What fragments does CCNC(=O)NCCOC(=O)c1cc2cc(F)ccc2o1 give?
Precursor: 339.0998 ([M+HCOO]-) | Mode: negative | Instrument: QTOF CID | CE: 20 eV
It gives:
+++ (>30%): 135.025 [C8H4FO-] 179.015 [C9H4FO3-]
++ (5-30%): 222.057 [C11H9FNO3-]
CCS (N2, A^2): 241.7
